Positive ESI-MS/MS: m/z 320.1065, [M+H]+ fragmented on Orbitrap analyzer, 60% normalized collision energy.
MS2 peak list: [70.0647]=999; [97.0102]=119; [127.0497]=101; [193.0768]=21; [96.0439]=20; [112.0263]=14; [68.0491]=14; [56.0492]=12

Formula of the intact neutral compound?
C15H17N3O3S
Which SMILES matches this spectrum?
COc1nccnc1OC1CCN(C(=O)Cc2ccsc2)C1
